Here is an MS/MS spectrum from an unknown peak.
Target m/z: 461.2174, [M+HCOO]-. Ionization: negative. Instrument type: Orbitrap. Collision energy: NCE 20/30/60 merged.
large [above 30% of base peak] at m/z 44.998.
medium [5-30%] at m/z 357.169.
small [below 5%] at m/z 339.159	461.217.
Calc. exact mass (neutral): 416.2199
Precursor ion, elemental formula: C25H33O8-
Assigned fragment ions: 357.169 C21H25O5-, 339.159 C21H23O4-
Peak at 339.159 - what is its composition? C21H23O4-
Lost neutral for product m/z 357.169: C4H8O3
Which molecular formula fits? C24H32O6
What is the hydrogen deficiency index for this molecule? 9
Which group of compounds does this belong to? Hydroxysteroids
Functional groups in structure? ketone; alcohol; steroid-type tetracycle
Substance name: Desonide
Can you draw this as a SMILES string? CC1(C)OC2CC3C4CCC5=CC(=O)C=CC5(C)C4C(O)CC3(C)C2(C(=O)CO)O1
